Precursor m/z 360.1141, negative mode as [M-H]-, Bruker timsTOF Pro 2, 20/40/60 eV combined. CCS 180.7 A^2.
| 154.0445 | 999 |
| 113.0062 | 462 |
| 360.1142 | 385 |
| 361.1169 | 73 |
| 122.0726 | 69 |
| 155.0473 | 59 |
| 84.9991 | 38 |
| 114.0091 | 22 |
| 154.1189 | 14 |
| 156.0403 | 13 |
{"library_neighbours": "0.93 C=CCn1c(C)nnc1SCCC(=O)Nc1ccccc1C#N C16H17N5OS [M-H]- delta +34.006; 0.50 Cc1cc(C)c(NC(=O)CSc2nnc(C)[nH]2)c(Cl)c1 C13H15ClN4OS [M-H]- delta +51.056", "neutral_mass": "361.1209", "formula": "C16H19N5O3S", "precursor_ion": "C16H18N5O3S-", "fragments": "154.0445 C6H8N3S-, 122.0726 C6H8N3-, 84.9991 C3H3NS-", "smiles": "C=CCn1c(C)nnc1SCCC(=O)Nc1cccc([N+](=O)[O-])c1C", "name": "N-(2-methyl-3-nitrophenyl)-3-{[5-methyl-4-(prop-2-en-1-yl)-4H-1,2,4-triazol-3-yl]sulfanyl}propanamide"}
